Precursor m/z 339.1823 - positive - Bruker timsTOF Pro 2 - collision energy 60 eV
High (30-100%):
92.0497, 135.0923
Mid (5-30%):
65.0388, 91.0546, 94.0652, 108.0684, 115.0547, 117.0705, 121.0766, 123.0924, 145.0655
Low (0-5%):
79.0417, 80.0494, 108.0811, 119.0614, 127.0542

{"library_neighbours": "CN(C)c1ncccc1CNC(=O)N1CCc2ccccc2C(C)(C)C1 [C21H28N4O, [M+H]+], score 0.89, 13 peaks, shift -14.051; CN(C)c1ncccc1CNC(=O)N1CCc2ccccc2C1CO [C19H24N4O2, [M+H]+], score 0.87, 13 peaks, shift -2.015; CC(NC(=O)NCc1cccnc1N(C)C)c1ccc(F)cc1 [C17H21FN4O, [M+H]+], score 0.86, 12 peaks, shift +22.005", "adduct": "[M+H]+", "formula": "C19H22N4O2", "precursor_ion": "C19H23N4O2+", "groups": "urea; benzene ring; pyridine; furan", "smiles": "o1c(C(C)NC(=O)NCc2cccnc2N(C)C)cc2ccccc12"}
